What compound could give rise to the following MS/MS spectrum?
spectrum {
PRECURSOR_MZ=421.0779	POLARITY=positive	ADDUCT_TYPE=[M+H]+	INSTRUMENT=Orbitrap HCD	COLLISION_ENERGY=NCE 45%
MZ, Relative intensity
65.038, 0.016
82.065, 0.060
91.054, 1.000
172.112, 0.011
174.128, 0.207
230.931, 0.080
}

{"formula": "C19H21IN2O", "class": "Organoheterocyclic compounds > Piperidines > Benzylpiperidines", "smiles": "O=C(NC1CCN(Cc2ccccc2)CC1)c1ccc(I)cc1", "name": "4-IBP"}
